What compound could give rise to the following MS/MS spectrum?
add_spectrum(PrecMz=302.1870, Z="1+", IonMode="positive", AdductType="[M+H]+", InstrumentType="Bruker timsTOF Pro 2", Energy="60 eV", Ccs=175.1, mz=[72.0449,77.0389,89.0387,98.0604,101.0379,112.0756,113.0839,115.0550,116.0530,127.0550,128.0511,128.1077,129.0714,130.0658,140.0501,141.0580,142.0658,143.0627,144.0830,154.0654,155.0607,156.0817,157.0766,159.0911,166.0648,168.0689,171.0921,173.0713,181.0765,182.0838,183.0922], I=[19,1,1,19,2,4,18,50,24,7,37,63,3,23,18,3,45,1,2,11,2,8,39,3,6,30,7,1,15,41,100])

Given [M+H]+, one obtains M = 302.1870 - 1.0073 = 301.1797 Da.
Tolerance 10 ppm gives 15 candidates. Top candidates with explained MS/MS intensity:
C8H25FN7O2P +1.9 ppm, 73%
C17H23N3O2 +2.3 ppm, 85%
C10H20FN9O +7.4 ppm, 65%
C17H23N3O2 (+2.3 ppm, RDBE 8) gives the best fit to the product ions.
Fragment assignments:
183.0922 C12H11N2+, loss of C5H13NO2
182.0838 C12H10N2+, loss of C5H14NO2
157.0766 C10H9N2+, loss of C7H15NO2
142.0658 C10H8N+, loss of C7H16N2O2
128.1077 C7H14NO+, loss of C10H10N2O
The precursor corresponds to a C17H23N3O2 species with structure CC(C)(C)C(=O)NCCNc1nc2ccccc2cc1CO.
